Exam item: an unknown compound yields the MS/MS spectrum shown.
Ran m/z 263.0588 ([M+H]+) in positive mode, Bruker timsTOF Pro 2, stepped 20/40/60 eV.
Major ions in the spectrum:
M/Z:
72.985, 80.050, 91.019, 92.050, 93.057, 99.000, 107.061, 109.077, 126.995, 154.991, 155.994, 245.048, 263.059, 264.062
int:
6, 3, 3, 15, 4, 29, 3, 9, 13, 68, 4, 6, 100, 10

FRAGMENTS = 154.991 C7H4ClO2+; 126.995 C6H4ClO+; 109.077 C6H9N2+; 99.000 C5H4Cl+; 92.050 C6H6N+
FORMULA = C13H11ClN2O2
SMILES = O=C(NCc1cccnc1)c1ccc(O)c(Cl)c1
